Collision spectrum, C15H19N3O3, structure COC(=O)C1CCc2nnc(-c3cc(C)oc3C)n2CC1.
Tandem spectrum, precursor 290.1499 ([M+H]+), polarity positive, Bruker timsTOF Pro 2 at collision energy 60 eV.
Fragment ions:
<mass_to_charge>80.050 92.050 95.050 122.060 134.071 172.087 186.103</mass_to_charge>
<int>21 16 24 100 17 27 27</int>
Collision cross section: 168.8
